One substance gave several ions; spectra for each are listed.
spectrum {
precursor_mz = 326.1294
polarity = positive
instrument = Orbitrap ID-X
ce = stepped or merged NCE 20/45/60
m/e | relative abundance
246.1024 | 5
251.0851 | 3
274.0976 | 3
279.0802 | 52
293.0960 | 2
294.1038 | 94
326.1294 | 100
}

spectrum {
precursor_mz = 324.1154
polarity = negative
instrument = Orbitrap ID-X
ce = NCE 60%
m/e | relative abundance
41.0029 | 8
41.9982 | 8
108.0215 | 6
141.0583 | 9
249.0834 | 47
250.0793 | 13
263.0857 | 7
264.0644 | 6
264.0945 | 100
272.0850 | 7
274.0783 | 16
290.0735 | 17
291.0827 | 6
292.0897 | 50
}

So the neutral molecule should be 325.1221 from 326.1294 as [M+H]+, 325.1227 from 324.1154 as [M-H]-.
{"formula": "C18H16FN3O2", "fragments": "from the [M-H]- precursor, 292.0897 C17H11FN3O-, 290.0735 C17H9FN3O-, 274.0783 C17H9FN3-, 264.0945 C16H11FN3-, 249.0834 C16H10FN2-", "smiles": "COC(=O)c1cnc2nc(C)ccc2c1Nc1cc(F)ccc1C", "name": "methyl 4-[(5-fluoro-2-methylphenyl)amino]-7-methyl-1,8-naphthyridine-3-carboxylate"}
